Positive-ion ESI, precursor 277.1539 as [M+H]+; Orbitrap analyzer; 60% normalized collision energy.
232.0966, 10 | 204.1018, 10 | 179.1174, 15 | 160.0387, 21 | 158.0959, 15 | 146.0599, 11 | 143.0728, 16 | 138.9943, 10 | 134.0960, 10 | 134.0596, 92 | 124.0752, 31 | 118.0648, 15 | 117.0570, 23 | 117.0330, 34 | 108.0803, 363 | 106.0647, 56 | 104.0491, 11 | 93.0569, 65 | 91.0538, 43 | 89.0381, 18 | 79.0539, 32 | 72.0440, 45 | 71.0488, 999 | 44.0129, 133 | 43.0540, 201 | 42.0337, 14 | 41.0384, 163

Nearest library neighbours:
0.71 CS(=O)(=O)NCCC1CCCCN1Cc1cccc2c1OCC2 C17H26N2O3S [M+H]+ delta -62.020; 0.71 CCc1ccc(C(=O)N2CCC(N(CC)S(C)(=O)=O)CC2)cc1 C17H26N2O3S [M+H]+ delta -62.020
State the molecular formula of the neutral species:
C15H20N2O3
Annotate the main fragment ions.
108.0803 C7H10N+; 71.0488 C4H7O+; 43.0540 C3H7+
Suggested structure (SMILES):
CCNC(=O)c1ccc(C)c(NC(=O)C2CCCO2)c1
